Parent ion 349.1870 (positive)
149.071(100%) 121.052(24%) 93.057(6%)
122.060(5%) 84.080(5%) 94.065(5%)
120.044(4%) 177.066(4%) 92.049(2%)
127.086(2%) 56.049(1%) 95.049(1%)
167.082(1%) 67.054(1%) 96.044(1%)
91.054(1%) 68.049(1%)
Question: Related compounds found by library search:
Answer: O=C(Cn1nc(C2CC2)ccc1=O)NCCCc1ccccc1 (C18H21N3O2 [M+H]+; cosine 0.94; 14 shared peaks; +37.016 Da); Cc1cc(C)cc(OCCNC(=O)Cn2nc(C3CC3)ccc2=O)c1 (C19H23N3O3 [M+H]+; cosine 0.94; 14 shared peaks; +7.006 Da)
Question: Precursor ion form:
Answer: [M+H]+
Question: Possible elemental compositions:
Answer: C17H24N4O4 (-0.1 ppm), C11H25N8O3P (+2.9 ppm), C15H29N2O5P (-4.8 ppm); 23 CHNOPSFCl formulas within 5 ppm
Question: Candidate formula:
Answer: C17H24N4O4
Question: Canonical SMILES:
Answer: N(C(=O)Cn1nc(C2CC2)ccc1=O)C1CCN(C(=O)OCC)CC1
Question: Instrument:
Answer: Orbitrap ID-X
Question: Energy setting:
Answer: 60% (normalized)
